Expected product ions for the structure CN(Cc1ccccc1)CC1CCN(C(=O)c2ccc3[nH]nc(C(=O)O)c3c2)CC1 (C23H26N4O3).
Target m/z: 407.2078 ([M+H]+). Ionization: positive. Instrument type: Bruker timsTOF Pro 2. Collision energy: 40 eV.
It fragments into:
91.0546:100[C7H7+] 189.0302:83[C9H5N2O3+] 145.0401:44[C8H5N2O+] 98.0968:27[C6H12N+] 235.0868:8 117.0451:3[C7H5N2+] 171.0199:2[C9H3N2O2+]
